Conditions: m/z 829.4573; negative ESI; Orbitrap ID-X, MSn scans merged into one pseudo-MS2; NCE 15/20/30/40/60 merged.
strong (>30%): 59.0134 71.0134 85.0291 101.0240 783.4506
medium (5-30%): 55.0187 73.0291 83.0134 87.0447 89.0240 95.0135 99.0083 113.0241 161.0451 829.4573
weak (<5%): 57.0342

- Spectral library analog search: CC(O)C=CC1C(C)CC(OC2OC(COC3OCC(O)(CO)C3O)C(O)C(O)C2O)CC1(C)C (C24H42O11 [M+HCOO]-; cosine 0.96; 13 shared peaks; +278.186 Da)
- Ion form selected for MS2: [M+HCOO]-
- Deduce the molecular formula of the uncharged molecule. C41H68O14
- Mass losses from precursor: CH2O2 (formic acid from the adduct) to 783.4506
- SMILES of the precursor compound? CC(C)(O)C1CCC(C)(C2C(O)CC3(C)C4CC(O)C5C(C)(C)C(OC6OCC(O)C(O)C6OC6OC(CO)C(O)C(O)C6O)CCC56CC46CCC23C)O1
- What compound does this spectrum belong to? Astragaloside III
- Main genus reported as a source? Astragalus
